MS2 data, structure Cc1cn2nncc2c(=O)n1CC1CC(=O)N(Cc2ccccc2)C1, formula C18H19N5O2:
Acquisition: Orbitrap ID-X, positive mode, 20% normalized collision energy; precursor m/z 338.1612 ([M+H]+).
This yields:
91.0540 [49.2]
137.0708 [5.5]
165.1022 [2.1]
186.0913 [100.0]
310.1555 [9.9]
338.1606 [32.2]
